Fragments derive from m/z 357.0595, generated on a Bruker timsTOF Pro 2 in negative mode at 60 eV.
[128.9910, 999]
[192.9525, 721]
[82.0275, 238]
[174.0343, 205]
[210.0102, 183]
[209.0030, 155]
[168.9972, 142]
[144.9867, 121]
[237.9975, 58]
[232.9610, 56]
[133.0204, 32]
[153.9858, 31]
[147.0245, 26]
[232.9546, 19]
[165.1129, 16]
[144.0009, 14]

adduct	[M-H]-
formula	C14H16ClFN4O2S
fragments	128.9910 C6H3ClF-
groups	sulfonamide; benzene ring; aryl fluoride; aryl chloride
smiles	O=S(=O)(Nc1ncn(C2CCCCC2)n1)c1cc(F)cc(Cl)c1
